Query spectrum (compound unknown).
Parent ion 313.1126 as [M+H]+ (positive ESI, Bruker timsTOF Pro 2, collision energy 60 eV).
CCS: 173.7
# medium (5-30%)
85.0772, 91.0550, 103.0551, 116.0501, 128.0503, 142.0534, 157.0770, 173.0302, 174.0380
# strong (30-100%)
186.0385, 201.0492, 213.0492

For [M+H]+ the neutral molecule weighs 313.1126 - 1.0073 = 312.1053.
Formula: C16H16N4OS, +2.7 ppm, RDBE 11 (one of 50 candidates at 10 ppm).
So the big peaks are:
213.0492 C12H9N2S+, loss of C4H8N2O
201.0492 C11H9N2S+, loss of C5H8N2O
85.0772 C4H9N2+, loss of C12H8N2OS
The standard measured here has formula C16H16N4OS and structure O=C1CN(Cc2c(-c3ccccc3)nc3sccn23)CCN1.
